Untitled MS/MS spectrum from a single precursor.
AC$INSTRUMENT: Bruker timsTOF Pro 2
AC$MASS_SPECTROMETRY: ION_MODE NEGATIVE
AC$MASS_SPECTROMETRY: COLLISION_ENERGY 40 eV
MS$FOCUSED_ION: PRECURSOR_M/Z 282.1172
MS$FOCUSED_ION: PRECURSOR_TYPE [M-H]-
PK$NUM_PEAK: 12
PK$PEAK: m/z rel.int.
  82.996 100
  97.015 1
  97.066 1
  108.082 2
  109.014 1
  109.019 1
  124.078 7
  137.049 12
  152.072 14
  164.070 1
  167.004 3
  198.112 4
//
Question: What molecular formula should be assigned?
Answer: C14H21NO3S
Question: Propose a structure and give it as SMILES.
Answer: CCOC1CC(O)(CNC(=O)c2cccs2)C1(C)C
